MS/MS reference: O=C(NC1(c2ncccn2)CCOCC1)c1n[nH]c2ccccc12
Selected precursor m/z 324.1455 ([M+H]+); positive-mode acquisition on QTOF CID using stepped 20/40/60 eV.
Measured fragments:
1) (90.034,2)
2) (94.053,2)
3) (106.066,2)
4) (107.061,2)
5) (117.046,6)
6) (118.053,40)
7) (131.061,2)
8) (132.069,3)
9) (133.077,100)
10) (135.092,10)
11) (145.040,21)
12) (145.077,2)
13) (162.067,6)
14) (163.087,76)
15) (324.146,8)
